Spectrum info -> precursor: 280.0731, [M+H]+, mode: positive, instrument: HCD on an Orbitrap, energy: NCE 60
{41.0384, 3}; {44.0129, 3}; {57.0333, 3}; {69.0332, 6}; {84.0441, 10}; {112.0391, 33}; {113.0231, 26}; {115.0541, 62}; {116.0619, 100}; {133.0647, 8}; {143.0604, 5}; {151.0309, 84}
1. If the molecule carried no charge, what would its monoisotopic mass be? 279.0662
2. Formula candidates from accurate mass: C12H16ClF2NS (-0.6 ppm), C12H10FN3O4 (+1.0 ppm), C14H14ClNO3 (-1.4 ppm), C10H12F3N3OS (+1.8 ppm), C8H9N9OS (+2.7 ppm); 20 CHNOPSFCl formulas within 5 ppm
3. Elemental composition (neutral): C14H14ClNO3
4. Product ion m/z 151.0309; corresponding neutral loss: C5H7NO3
5. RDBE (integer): 8
6. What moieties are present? carboxylic acid; amide; benzene ring; aryl chloride
7. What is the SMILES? O=C(O)C1CC1C(=O)NC1CCc2c(Cl)cccc21
8. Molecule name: 2-[(4-chloro-2,3-dihydro-1H-inden-1-yl)carbamoyl]cyclopropane-1-carboxylic acid
